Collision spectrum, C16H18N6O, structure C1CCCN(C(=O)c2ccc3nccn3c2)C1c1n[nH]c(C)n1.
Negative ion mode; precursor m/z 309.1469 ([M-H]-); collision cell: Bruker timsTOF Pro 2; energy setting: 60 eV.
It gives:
# Low (≤ 5 %)
122.070,157.040,105.048,229.112
# Mid (5–30 %)
132.056,148.087,95.048,133.041
# High (> 30 %)
117.046
CCS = 175.4
